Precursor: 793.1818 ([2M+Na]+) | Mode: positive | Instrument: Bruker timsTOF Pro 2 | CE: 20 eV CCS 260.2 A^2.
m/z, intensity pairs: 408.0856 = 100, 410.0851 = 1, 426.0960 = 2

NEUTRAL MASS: 385.0959
FORMULA: C18H18F3NO3S
RDBE: 9
